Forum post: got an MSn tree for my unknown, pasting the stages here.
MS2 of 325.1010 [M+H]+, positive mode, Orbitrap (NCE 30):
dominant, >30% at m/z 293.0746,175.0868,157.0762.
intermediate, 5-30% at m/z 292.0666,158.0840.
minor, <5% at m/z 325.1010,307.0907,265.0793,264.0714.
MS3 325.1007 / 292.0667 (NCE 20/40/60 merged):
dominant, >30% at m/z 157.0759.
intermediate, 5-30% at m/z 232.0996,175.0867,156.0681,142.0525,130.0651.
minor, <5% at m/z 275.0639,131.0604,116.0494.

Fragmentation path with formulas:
C18H17N2O2S+, minus CH5O gives C17H12N2OS+
1. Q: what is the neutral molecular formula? C18H16N2O2S
2. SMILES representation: S(Cc1nc2ccccc2nc1C)c1ccccc1C(=O)OC
